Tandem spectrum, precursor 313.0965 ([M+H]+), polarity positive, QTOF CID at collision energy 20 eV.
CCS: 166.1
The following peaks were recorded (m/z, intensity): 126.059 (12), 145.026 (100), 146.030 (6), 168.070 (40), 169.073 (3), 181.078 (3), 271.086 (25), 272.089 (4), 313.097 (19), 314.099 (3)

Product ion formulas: 271.086 C13H11F4N2+, 181.078 C9H10FN2O+, 168.070 C8H9FN2O+, 145.026 C7H4F3+. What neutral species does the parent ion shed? C2H2O (ketene) to 271.086. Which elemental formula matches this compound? C15H12F4N2O. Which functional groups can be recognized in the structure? amide, aniline nitrogen, benzene ring, aryl fluoride. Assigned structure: CC(=O)Nc1cc(NCc2cc(F)c(F)cc2F)ccc1F.
